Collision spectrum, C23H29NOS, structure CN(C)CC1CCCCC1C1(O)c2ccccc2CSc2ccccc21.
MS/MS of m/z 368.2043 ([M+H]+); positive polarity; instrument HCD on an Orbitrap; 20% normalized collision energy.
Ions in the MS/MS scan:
58.0647 82 C3H8N+
305.1351 3 C21H21S+
350.1935 100 C23H28NS+
368.2012 31
